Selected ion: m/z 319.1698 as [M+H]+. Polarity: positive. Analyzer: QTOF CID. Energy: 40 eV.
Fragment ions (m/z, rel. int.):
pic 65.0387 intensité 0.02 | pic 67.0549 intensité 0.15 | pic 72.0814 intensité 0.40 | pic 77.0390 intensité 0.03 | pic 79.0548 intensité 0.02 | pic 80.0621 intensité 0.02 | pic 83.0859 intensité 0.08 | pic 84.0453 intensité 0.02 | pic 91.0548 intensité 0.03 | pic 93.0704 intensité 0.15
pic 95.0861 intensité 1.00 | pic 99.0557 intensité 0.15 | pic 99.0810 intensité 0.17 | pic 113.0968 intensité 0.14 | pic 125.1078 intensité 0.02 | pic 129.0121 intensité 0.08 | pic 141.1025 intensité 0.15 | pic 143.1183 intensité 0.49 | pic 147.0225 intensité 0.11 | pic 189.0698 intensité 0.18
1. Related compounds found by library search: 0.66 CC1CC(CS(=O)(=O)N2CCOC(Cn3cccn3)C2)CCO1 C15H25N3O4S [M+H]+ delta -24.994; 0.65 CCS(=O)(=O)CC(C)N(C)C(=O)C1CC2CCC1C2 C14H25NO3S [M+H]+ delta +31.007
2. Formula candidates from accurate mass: C19H23FO3 (-1.9 ppm), C14H26N2O4S (+3.8 ppm), C15H27FN2S2 (+8.0 ppm); 32 CHNOPSFCl formulas within 10 ppm
3. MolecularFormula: C14H26N2O4S
4. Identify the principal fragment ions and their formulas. 143.1183 C7H15N2O+, 95.0861 C7H11+, 72.0814 C4H10N+
5. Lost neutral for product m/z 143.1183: C7H12O3S
6. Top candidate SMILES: CC(C)N1CCC(NS(=O)(=O)CC2OCCC2(C)C)C1=O
